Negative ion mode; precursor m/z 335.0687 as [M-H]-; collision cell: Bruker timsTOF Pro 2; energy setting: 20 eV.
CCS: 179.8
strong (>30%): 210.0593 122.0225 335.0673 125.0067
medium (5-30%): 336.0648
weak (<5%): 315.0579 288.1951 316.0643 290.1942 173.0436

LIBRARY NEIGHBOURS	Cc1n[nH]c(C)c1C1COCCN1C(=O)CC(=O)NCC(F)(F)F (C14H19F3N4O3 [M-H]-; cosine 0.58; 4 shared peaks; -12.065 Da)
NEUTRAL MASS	336.0755
FORMULA	C13H15F3N2O3S
NEUTRAL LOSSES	FH (hydrogen fluoride) to 315.0579
RDBE	6
SMILES	O=C(CC(=O)N1CCOC(c2cccs2)C1)NCC(F)(F)F
